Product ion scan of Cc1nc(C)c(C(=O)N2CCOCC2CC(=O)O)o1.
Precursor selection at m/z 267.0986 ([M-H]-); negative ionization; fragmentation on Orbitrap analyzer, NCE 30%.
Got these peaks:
96.0451 | 100 (C5H6NO-)
57.0342 | 69 (C3H5O-)
223.1092 | 9 (C11H15N2O3-)
140.0352 | 5 (C6H6NO3-)
55.0185 | 5 (C3H3O-)
165.0669 | 4 (C8H9N2O2-)
